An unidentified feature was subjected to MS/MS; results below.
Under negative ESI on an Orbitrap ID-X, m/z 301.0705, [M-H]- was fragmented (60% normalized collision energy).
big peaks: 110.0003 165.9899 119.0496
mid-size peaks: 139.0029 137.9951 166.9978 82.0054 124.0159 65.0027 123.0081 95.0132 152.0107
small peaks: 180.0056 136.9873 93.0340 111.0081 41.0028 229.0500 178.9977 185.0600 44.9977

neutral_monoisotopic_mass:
302.0790
For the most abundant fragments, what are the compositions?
165.9899 C7H2O5-; 119.0496 C8H7O-; 110.0003 C5H2O3-
Fragment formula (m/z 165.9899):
C7H2O5-
Neutral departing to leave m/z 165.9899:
C9H11O
What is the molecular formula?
C16H14O6
Degrees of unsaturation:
10
Structural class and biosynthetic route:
Shikimates and Phenylpropanoids > Flavonoids > Flavanones
Compound:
6-Methoxynaringenin
Which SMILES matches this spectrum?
COc1c(O)cc2c(c1O)C(=O)CC(c1ccc(O)cc1)O2
